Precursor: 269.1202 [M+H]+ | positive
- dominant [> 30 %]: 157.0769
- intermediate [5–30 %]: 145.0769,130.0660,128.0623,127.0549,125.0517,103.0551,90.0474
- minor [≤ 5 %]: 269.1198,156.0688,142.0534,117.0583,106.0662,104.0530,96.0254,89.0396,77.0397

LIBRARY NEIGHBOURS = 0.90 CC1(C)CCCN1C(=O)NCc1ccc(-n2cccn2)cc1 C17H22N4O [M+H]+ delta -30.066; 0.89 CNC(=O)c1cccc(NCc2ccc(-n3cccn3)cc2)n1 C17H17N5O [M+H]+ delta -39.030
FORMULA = C15H13FN4
FRAGMENTS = 157.0769 C10H9N2+; 145.0769 C9H9N2+; 125.0517 C6H6FN2+
GROUPS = benzene ring, pyridine, pyrazole, aryl fluoride
SMILES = Fc1ccc(NCc2ccc(-n3cccn3)cc2)nc1
NAME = 5-fluoro-N-{[4-(1H-pyrazol-1-yl)phenyl]methyl}pyridin-2-amine
INSTRUMENT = Bruker timsTOF Pro 2
COLLISION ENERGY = 20/40/60 eV combined
CCS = 162.7
